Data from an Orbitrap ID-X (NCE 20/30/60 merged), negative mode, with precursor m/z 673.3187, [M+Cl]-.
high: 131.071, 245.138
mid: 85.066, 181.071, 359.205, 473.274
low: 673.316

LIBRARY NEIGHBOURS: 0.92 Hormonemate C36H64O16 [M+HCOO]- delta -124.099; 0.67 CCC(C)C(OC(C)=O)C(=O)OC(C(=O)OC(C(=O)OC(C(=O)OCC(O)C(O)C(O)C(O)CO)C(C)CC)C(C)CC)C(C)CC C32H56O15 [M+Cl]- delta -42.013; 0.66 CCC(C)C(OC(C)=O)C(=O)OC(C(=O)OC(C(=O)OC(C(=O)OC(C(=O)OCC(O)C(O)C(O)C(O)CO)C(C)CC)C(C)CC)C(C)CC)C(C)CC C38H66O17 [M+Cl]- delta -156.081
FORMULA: C30H54O14
PRECURSOR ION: C30H54ClO14-
GROUPS: ester, alcohol
SMILES: CCC(C)C(O)C(=O)OC(C(=O)OC(C(=O)OC(C(=O)OCC(O)C(O)C(O)C(O)CO)C(C)CC)C(C)CC)C(C)CC
